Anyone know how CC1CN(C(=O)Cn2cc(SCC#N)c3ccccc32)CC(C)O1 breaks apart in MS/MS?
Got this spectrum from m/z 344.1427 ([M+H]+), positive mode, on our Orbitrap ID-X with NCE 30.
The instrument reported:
strong (>30%): 162.037 [C9H8NS+] 201.048 [C11H9N2S+] 229.043 [C12H9N2OS+]
medium (5-30%): 116.107 [C6H14NO+] 189.024 [C10H7NOS+] 190.032 [C10H8NOS+] 303.116 [C16H19N2O2S+] 344.142 [C18H22N3O2S+]
weak (<5%): 114.091 [C6H12NO+] 161.029 [C9H7NS+]
